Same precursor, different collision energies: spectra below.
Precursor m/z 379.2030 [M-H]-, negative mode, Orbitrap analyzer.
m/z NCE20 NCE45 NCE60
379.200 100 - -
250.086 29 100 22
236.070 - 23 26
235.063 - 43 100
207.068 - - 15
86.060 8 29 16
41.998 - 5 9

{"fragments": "250.086 C16H12NO2-; 86.060 C4H8NO-", "formula": "C23H28N2O3", "smiles": "c1[nH]c2ccccc2c1C(CNC(=O)CCC)c1ccc(OCC)c(OC)c1"}
